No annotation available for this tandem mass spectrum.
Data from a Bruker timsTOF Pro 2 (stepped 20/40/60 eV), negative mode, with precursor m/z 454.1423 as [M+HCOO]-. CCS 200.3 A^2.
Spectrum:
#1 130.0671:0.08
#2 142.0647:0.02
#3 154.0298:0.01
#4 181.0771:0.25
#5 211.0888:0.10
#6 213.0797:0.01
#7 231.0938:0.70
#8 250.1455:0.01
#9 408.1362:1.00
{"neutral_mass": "409.1438", "formula": "C22H20FN3O4", "rdbe": "14", "smiles": "O=C(NCc1ccc2c(c1)OCO2)C1CCOC1c1cnn(-c2ccccc2F)c1"}
